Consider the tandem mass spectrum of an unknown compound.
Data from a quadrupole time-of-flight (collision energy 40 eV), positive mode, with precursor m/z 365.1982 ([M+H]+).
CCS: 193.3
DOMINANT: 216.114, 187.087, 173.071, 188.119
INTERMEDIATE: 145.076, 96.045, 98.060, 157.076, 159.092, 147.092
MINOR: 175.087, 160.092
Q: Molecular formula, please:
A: C21H24N4O2
Q: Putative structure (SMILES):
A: CCc1ccccc1NC(=O)CN(C)Cc1cc(=O)n2cc(C)ccc2n1
Q: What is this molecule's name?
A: N-(2-ethylphenyl)-2-[methyl({7-methyl-4-oxo-4H-pyrido[1,2-a]pyrimidin-2-yl}methyl)amino]acetamide
